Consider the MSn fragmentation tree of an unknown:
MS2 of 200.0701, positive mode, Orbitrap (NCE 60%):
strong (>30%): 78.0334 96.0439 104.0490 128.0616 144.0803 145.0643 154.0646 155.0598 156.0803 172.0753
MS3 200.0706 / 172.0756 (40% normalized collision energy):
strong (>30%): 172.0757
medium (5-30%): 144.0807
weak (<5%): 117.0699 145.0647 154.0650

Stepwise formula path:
C12H10NO2+, minus CO gives C11H10NO+
ADDUCT	[M+H]+
FORMULA	C12H9NO2
SMILES	c1(-c2ccccc2)cnccc1C(=O)O
NAME	3-Phenylisonicotinic acid
